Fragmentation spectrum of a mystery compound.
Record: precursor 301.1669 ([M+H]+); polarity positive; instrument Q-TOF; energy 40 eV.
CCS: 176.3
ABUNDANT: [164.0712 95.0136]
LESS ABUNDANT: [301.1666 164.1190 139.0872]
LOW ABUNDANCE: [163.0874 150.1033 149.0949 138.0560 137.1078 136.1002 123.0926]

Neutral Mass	300.1586
Formula	C16H20N4O2
Rdbe	9
Groups	amide, aniline nitrogen, piperazine, furan, pyrimidine
Smiles	o1cccc1C(=O)N1CCN(c2cc(CC)nc(C)n2)CC1
